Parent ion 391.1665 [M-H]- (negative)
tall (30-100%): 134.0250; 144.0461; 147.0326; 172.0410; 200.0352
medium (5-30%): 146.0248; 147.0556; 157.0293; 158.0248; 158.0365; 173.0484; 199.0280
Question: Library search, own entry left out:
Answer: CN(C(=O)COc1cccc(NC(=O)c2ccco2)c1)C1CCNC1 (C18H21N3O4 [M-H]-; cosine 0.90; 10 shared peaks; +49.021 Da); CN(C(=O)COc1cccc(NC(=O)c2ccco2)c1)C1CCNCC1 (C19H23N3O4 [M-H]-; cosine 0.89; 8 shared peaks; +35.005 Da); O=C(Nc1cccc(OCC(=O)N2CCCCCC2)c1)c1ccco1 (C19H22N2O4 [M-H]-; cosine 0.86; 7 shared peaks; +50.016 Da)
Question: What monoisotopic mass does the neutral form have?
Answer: 392.1736
Question: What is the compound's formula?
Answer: C23H24N2O4
Question: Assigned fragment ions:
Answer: 200.0352 C11H6NO3-, 173.0484 C10H7NO2-, 172.0410 C10H6NO2-, 158.0248 C9H4NO2-, 147.0326 C8H5NO2-, 146.0248 C8H4NO2-, 144.0461 C9H6NO-, 134.0250 C7H4NO2-
Question: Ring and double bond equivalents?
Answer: 13
Question: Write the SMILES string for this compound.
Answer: CN(C(=O)COc1cccc(NC(=O)c2ccco2)c1)C(C)(C)c1ccccc1
Question: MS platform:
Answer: Bruker timsTOF Pro 2
Question: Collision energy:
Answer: 60 eV
Question: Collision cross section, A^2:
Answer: 194.4
